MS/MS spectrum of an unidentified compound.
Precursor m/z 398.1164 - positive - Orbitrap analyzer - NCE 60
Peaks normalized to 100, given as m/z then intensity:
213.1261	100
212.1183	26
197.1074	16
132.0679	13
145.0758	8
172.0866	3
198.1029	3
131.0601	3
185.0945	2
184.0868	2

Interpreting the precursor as [M+H]+ gives M = 398.1164 - 1.0073, i.e. 397.1091 Da.
83 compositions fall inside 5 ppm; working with C20H19N3O4S (-1.3 ppm; RDBE 13).
Which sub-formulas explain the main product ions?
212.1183 C13H14N3+, loss of C7H6O4S
197.1074 C13H13N2+, loss of C7H7NO4S
What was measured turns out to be O=S(=O)(Nc1ccccc1-c1cn2c(n1)CCCC2)c1ccc2c(c1)OCO2, i.e. C20H19N3O4S.
